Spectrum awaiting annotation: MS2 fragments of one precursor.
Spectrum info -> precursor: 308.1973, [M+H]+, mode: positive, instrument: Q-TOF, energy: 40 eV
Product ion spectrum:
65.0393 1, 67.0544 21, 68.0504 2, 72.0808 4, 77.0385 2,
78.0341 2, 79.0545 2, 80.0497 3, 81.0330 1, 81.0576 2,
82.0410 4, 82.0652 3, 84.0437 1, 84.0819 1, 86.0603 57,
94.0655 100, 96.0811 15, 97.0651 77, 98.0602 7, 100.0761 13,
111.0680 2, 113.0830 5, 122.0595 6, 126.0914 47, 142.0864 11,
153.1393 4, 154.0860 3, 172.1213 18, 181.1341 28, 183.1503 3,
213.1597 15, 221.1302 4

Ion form [M+H]+; neutral M computed as 308.1973 - 1.0073 = 307.1900.
Mass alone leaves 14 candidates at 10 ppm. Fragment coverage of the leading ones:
C9H25N9OS -0.8 ppm, 98%
C16H25N3O3 +1.4 ppm, 100%
C10H26N7O2P +4.8 ppm, 99%
C9H22FN9O2 +6.4 ppm, 99%
Candidate C16H25N3O3 preferred (+1.4 ppm, RDBE 6); candidates such as C10H26N7O2P achieve the same coverage only with more heteroatom kinds.
Assigned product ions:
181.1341 C10H17N2O+, loss of C6H9NO2
126.0914 C7H12NO+, loss of C9H14N2O2
97.0651 C6H9O+, loss of C10H17N3O2
94.0655 C6H8N+, loss of C10H18N2O3
86.0603 C4H8NO+, loss of C12H18N2O2
Which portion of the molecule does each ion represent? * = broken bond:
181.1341 *CC1CC(*)CN1CC(=O)NCCC
126.0914 *CC1CC(OC)CN1C*
86.0603 *C(=O)NCCC
Spectrum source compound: CCCNC(=O)CN1CC(OC)CC1COc1cccnc1, C16H25N3O3.
